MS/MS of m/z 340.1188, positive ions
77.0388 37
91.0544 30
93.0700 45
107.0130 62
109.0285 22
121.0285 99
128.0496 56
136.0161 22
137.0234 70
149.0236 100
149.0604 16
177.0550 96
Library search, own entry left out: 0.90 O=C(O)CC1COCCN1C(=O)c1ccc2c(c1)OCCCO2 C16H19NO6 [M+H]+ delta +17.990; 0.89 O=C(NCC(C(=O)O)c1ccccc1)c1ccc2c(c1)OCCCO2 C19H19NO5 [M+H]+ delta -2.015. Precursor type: [M+H]+. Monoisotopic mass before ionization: 339.1107. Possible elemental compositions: C12H17N7O3S (+0.5 ppm), C19H17NO5 (+2.5 ppm), C9H15F6N5O2 (-4.3 ppm), C13H22ClNO7 (+9.0 ppm); 67 CHNOPSFCl formulas within 10 ppm. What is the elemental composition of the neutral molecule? C19H17NO5. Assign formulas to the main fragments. 177.0550 C10H9O3+, 149.0236 C8H5O3+, 137.0234 C7H5O3+, 128.0496 C9H6N+, 121.0285 C7H5O2+, 107.0130 C6H3O2+, 93.0700 C7H9+, 77.0388 C6H5+. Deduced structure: O=C(O)c1ccc2c(c1)CCN2C(=O)c1ccc2c(c1)OCCCO2. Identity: 1-(3,4-dihydro-2H-1,5-benzodioxepine-7-carbonyl)-2,3-dihydro-1H-indole-5-carboxylic acid. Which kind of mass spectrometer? Bruker timsTOF Pro 2. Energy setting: 60 eV. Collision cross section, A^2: 182.6.
